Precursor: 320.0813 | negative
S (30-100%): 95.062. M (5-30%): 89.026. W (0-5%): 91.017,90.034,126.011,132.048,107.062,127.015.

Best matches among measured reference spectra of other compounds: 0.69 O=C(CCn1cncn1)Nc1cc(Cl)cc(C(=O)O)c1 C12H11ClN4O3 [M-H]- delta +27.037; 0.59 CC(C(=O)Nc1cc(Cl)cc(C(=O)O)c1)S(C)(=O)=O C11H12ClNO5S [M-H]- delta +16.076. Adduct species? [M-H]-. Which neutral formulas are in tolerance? C9H19F3N3O2PS (-0.6 ppm), C15H16ClN3O3 (+1.7 ppm), C11H17F2N5S2 (-2.4 ppm), C11H9F2N9O (-3.8 ppm), C11H22Cl2FNO4 (-7.5 ppm); 67 CHNOPSFCl formulas within 10 ppm. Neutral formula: C15H16ClN3O3. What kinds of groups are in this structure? carboxylic acid, amide, benzene ring, pyrazole, aryl chloride. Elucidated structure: Cc1cc(C)n(CCC(=O)Nc2cc(Cl)cc(C(=O)O)c2)n1. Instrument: Bruker timsTOF Pro 2. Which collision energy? 60 eV. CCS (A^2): 177.1.
